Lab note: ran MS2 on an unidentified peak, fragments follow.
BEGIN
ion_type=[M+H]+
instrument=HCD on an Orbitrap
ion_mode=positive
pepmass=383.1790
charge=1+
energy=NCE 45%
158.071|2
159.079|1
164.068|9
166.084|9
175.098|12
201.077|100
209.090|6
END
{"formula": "C17H21F3N6O", "smiles": "C1CC(CNC(=O)NCc2ccnc(-n3ccnc3)c2)CN1CC(F)(F)F"}
